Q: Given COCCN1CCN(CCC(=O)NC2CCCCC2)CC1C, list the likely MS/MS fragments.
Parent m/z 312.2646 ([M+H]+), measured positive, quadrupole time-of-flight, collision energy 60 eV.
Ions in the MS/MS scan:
+++ [> 30 %]: 112.0995 [C6H12N2+],111.0920 [C6H11N2+]. ++ [5–30 %]: 156.1263 [C8H16N2O+],128.1074 [C7H14NO+],97.0762 [C5H9N2+],84.0807 [C5H10N+],82.0651 [C5H8N+],70.0653 [C4H8N+].
CCS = 185.8
